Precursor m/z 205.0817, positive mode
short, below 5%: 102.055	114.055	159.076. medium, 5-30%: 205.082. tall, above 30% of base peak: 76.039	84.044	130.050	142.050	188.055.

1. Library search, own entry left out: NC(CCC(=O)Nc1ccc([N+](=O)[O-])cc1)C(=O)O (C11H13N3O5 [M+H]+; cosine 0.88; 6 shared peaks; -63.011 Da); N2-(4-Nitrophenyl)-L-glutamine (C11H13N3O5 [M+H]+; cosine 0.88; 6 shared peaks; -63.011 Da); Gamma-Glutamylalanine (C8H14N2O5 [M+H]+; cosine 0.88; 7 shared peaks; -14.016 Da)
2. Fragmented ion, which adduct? [M+H]+
3. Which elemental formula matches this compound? C7H12N2O5
4. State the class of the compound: Organic acids and derivatives / Carboxylic acids and derivatives
5. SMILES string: NC(CCC(=O)NCC(=O)O)C(=O)O
6. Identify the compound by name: gamma-Glu-Gly
7. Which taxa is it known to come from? Dietes robinsoniana, Dietes iridioides, Dietes bicolor, Agaricus bisporus
8. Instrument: Orbitrap ID-X
9. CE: 20% (normalized)
